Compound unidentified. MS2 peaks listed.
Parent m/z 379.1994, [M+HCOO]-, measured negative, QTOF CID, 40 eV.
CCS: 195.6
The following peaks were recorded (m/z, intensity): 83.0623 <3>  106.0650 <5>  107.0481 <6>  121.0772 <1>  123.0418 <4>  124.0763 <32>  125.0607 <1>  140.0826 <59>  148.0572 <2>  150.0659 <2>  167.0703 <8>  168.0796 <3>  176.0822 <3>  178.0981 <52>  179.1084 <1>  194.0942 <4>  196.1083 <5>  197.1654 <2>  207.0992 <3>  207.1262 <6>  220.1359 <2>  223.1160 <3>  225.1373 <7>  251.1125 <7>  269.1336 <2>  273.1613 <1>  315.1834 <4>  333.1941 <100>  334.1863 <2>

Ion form [M+HCOO]-; neutral M computed as 379.1994 - 44.9982 = 334.2012.
Accurate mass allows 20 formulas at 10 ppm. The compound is C17H26N4O3 (+2.1 ppm, 7 rings plus double bonds).
Sub-formulas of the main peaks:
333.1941 C17H25N4O3-, loss of formic acid from the adduct (CH2O2)
251.1125 C11H15N4O3-, loss of C7H12O2
225.1373 C10H17N4O2-, loss of C8H10O3
207.1262 C10H15N4O-, loss of C8H12O4
196.1083 C9H14N3O2-, loss of C9H13NO3
178.0981 C9H12N3O-, loss of C9H15NO4
140.0826 C6H10N3O-, loss of C12H17NO4
124.0763 C7H10NO-, loss of C11H17N3O4
106.0650 C7H8N-, loss of C11H19N3O5
Fragment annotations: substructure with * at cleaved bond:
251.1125 *C(=O)NCC1CC(c2nn(C)c(=O)n2C)CC1O
225.1373 *NCC1CC(c2nn(C)c(=O)n2C)CC1O
207.1262 *NCC1CC(c2nn(C)c(=O)n2C)CC1*
196.1083 *C1CC(c2nn(C)c(=O)n2C)CC1O
Output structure C1(=CC(=O)NCC2CC(c3nn(C)c(=O)n3C)CC2O)CCCC1, formula C17H26N4O3.
